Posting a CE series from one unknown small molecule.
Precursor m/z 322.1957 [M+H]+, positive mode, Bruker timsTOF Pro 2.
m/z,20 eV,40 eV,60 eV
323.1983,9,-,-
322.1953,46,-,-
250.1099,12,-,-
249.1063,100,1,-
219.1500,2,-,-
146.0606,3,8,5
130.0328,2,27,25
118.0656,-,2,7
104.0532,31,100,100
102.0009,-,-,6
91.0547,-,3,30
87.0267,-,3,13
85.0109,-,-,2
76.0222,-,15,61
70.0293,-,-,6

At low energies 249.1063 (C13H17N2OS+) dominates the spectrum; 104.0532 (C4H10NS+) does so at high energies.
{"fragments": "249.1063 C13H17N2OS+; 130.0328 C5H8NOS+; 104.0532 C4H10NS+; 91.0547 C7H7+; 87.0267 C4H7S+; 76.0222 C2H6NS+", "formula": "C17H27N3OS", "smiles": "CCN(CC)Cc1ccc(CNC(=O)N2CCSCC2)cc1", "name": "N-({4-[(diethylamino)methyl]phenyl}methyl)thiomorpholine-4-carboxamide"}
